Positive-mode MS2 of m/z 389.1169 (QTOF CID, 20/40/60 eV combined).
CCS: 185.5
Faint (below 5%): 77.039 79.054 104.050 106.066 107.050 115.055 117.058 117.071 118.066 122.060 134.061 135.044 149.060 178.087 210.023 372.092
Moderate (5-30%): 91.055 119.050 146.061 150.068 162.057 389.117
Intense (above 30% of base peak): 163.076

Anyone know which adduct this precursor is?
[M+H]+
What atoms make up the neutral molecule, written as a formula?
C19H20N2O5S
Predicted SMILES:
c12cc(CCNS(=O)(=O)c3ccc4c(c3)CCC(=O)N4)ccc1OCCO2
Compound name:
N-[2-(2,3-dihydro-1,4-benzodioxin-6-yl)ethyl]-2-oxo-1,2,3,4-tetrahydroquinoline-6-sulfonamide
